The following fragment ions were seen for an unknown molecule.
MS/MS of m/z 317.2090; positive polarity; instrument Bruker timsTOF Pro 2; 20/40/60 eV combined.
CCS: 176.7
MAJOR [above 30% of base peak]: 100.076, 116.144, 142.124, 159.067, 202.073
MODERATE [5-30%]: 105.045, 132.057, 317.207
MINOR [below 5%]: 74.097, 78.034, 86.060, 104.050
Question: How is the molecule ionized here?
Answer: [M+H]+
Question: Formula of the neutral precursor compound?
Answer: C16H24N6O
Question: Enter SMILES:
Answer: CC(C)CN(C(=O)NCc1cccnc1-n1cncn1)C(C)C
